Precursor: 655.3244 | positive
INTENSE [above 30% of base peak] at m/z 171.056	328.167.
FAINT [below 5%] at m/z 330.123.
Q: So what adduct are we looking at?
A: [2M+H]+
Q: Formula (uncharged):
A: C18H21N3O3
Q: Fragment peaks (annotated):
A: 328.167 C18H22N3O3+, 171.056 C10H7N2O+
Q: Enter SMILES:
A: O=C(O)CCC1CCCN(C(=O)c2ccc(-n3cccn3)cc2)C1
Q: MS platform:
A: Bruker timsTOF Pro 2
Q: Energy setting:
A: 40 eV
Q: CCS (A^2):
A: 243.8
